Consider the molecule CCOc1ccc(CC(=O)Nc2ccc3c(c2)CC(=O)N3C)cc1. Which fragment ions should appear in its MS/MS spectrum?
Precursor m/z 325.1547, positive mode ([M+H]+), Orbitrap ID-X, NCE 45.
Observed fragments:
moz <- c(163.0864, 107.0488, 135.0802, 135.0914, 162.0787, 175.0867, 146.0598, 161.0708, 325.1553, 297.1615)
abundance <- c(999, 979, 760, 112, 52, 43, 38, 35, 26, 23)
annotation <- c("C9H11N2O+", "C7H7O+", "C9H11O+", "C8H11N2+", "C9H10N2O+", "C10H11N2O+", "C9H8NO+", "C9H9N2O+", "C19H21N2O3+", NA)
